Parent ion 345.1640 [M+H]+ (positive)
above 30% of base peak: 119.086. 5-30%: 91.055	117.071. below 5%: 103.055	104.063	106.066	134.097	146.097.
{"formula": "C19H24N2O2S", "fragments": "134.097 C9H12N+; 119.086 C9H11+; 117.071 C9H9+; 106.066 C7H8N+; 104.063 C8H8+; 103.055 C8H7+; 91.055 C7H7+", "smiles": "CCc1ccc(CS(=O)(=O)NCC2(c3ccccn3)CCC2)cc1", "name": "1-(4-ethylphenyl)-N-{[1-(pyridin-2-yl)cyclobutyl]methyl}methanesulfonamide", "instrument": "Bruker timsTOF Pro 2", "collision_energy": "40 eV", "ccs": "180.6"}
